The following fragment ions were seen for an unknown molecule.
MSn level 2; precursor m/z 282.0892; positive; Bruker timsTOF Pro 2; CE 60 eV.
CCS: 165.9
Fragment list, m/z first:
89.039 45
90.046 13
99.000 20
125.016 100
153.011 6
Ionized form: [M+H]+. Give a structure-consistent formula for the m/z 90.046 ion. C7H6+. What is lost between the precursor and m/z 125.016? C7H11NO3. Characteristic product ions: 125.016 = chlorobenzyl. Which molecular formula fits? C14H16ClNO3. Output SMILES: C1CN(C(=O)c2cc(C)cc(Cl)c2)CCC1C(=O)O.
